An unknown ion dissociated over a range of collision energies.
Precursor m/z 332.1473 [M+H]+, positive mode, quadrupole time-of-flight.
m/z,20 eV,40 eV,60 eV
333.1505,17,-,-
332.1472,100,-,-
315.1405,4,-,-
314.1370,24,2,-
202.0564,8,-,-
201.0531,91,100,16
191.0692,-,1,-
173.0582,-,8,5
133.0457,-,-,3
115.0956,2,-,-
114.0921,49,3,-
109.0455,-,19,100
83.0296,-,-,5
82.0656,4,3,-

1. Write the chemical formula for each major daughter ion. 314.1370 C16H19F3NO2+; 201.0531 C10H8F3O+; 114.0921 C6H12NO+
2. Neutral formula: C16H20F3NO3
3. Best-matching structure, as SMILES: COC1CC(CO)N(C(=O)c2ccc(CCC(F)(F)F)cc2)C1
